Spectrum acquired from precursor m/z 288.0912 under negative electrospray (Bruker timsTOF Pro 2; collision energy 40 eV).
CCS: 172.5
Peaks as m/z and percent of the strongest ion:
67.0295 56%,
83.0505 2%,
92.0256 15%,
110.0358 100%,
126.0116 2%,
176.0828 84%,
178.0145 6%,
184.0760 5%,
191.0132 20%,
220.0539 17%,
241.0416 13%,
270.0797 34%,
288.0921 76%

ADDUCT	[M-H]-
FORMULA	C15H16ClN3O
SMILES	c1ccc(Cl)cc1C1(NC(=O)c2cc[nH]n2)CCCC1
